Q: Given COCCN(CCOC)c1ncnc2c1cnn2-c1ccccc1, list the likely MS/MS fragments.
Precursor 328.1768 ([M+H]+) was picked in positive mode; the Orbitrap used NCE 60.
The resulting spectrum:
+++ [> 30 %]: 238.1088, 59.0491, 264.1245, 296.1508, 211.0980, 250.1089. ++ [5–30 %]: 236.0933, 197.0822.
